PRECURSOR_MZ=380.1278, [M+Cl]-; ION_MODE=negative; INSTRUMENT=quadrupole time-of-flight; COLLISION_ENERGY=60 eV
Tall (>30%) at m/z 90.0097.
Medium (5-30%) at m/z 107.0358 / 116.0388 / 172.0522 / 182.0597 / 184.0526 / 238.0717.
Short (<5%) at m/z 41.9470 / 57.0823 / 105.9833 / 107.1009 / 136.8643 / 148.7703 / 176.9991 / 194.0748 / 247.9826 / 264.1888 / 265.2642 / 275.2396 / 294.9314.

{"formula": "C20H19N5O", "smiles": "Cc1cccc(CCNC(=O)c2ccc(-n3ncc(C#N)c3N)cc2)c1", "name": "4-(5-amino-4-cyano-1H-pyrazol-1-yl)-N-[2-(3-methylphenyl)ethyl]benzamide"}
